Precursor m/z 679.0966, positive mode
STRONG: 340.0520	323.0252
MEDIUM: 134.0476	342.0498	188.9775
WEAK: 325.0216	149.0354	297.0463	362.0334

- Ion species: [2M+H]+
- Elemental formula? C14H14ClN3O3S
- Product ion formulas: 340.0520 C14H15ClN3O3S+, 323.0252 C14H12ClN2O3S+
- Rings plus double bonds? 9
- Which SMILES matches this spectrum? Cc1ccc(S(=O)(=O)Nc2cccc(NC(N)=O)c2)cc1Cl
- MS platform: Bruker timsTOF Pro 2
- Energy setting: 40 eV
- CCS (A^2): 246.0
